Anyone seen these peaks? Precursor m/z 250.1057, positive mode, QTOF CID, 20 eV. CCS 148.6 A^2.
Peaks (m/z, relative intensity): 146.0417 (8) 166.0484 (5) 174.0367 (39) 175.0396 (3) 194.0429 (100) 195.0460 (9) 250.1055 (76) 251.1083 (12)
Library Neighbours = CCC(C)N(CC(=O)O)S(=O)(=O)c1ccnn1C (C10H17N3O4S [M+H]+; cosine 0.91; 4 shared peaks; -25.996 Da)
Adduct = [M+H-H2O]+
Formula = C11H16F3NO3
Precursor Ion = C11H15F3NO2+
Fragments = 194.0429 C7H7F3NO2+, 174.0367 C7H6F2NO2+, 146.0417 C6H6F2NO+
Rdbe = 3
Smiles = CCCCN(CC(F)(F)F)C(=O)C1CC1C(=O)O
Name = 2-[butyl(2,2,2-trifluoroethyl)carbamoyl]cyclopropane-1-carboxylic acid
